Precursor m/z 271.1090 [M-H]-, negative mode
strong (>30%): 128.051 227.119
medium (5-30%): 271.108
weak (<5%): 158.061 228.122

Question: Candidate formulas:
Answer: C15H16N2O3 (+0.7 ppm), C9H17N6O2P (+4.5 ppm), C15H19ClF2 (+7.1 ppm), C13H13FN6 (-8.4 ppm), C10H22FO5P (-9.6 ppm); 28 CHNOPSFCl formulas within 10 ppm
Question: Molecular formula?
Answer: C15H16N2O3
Question: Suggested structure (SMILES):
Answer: CC(C)C(NC(=O)c1ccc2ncccc2c1)C(=O)O
Question: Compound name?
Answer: 3-methyl-2-[(quinolin-6-yl)formamido]butanoic acid
Question: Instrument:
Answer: Bruker timsTOF Pro 2
Question: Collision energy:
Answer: 20 eV
Question: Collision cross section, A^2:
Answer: 170.1
